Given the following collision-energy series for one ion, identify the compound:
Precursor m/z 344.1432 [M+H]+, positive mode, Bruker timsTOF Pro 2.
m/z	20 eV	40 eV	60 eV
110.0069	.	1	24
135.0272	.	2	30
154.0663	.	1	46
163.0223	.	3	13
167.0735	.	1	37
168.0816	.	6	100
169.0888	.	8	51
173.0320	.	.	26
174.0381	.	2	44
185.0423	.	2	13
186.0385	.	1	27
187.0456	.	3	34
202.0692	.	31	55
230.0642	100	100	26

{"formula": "C18H21N3O2S", "smiles": "O=C1CCN(C(=O)c2c(-n3cccc3)sc3c2CCCC3)CCN1"}
